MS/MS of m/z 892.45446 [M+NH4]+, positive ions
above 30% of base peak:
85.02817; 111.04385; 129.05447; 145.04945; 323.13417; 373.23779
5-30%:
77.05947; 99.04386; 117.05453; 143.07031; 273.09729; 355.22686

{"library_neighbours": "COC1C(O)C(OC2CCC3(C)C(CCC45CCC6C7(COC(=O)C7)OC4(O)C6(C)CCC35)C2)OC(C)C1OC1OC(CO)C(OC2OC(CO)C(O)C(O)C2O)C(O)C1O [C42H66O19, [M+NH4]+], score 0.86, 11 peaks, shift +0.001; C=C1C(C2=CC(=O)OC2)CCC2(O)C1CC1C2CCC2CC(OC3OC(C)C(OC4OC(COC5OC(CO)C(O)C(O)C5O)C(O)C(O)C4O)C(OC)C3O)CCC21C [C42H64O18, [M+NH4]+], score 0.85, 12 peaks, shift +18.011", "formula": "C42H66O19", "class": "Steroids and steroid derivatives / Steroid lactones", "smiles": "COC1C(O)C(OC2CCC3(C)C(CCC4C3CCC35COC6(COC(=O)C6)C3CCC45O)C2)OC(C)C1OC1OC(CO)C(OC2OC(CO)C(O)C(O)C2O)C(O)C1O", "instrument": "Orbitrap ID-X", "collision_energy": "NCE 20"}
